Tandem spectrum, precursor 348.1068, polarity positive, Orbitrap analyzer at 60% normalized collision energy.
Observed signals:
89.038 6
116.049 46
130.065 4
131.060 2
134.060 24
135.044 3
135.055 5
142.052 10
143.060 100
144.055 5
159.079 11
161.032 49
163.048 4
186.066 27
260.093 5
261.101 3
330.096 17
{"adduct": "[M+H]+", "neutral_mass": "347.0994", "candidate_formulas": "C16H12F3N5O (+0.4 ppm), C8H14ClF4N9 (-0.5 ppm), C11H24ClFN3O2PS (-1.2 ppm), C8H16F3N7O3S (+2.2 ppm), C14H17F3N3O2P (-4.4 ppm); 43 CHNOPSFCl formulas within 5 ppm", "formula": "C16H12F3N5O", "smiles": "N(C(=O)c1cc(C(F)(F)F)nc(C)n1)c1cccc(-c2ccn[nH]2)c1"}
